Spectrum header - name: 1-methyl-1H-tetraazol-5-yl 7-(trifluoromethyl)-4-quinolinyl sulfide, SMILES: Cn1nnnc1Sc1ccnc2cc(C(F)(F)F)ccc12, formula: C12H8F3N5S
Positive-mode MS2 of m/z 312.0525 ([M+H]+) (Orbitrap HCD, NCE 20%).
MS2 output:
229.0167:100[C10H6F3NS+] 284.0466:32 252.0743:24 225.0634:14 226.0711:13 255.0198:4 83.0348:3[C2H3N4+]
